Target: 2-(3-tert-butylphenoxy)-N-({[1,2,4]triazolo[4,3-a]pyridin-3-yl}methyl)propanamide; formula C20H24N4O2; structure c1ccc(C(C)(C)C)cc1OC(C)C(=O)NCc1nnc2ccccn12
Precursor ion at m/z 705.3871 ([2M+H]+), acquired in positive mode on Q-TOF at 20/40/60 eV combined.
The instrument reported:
Ion m/z	353.1972	149.0825	147.0671	132.0557
rel_int	100	11	2	10
Ion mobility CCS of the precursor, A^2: 264.1
